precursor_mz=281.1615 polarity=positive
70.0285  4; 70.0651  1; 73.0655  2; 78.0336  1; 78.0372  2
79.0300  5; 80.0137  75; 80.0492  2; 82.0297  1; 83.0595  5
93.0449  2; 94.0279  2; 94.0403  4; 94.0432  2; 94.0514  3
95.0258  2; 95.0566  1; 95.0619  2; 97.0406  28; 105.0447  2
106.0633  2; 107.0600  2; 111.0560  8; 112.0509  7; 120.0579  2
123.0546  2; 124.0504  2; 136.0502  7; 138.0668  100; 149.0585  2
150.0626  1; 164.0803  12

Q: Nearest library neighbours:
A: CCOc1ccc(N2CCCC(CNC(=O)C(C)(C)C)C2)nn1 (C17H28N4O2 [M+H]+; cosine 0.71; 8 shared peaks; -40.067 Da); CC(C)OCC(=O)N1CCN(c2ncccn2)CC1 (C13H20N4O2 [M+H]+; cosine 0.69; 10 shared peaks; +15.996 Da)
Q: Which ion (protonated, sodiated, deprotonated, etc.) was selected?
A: [M+H]+
Q: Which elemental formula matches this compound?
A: C13H20N4O3
Q: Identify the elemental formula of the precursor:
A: C13H21N4O3+
Q: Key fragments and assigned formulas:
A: 164.0803 C8H10N3O+; 138.0668 C6H8N3O+; 111.0560 C5H7N2O+; 97.0406 C4H5N2O+; 80.0137 C4H2NO+
Q: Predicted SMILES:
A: CC(C)C(O)C(=O)N1CCN(c2ccc(=O)[nH]n2)CC1
Q: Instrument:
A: Bruker timsTOF Pro 2
Q: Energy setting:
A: 60 eV
Q: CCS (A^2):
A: 163.8
